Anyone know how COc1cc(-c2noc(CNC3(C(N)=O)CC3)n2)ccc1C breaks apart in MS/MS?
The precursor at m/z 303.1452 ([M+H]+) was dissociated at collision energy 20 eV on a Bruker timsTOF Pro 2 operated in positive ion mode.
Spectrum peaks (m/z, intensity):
+++ (> 30 %): 113.071; 258.124; 286.119; 303.145. ++ (5–30 %): 230.129; 163.087; 85.076; 68.050; 191.082; 175.087. + (≤ 5 %): 201.103; 243.101.
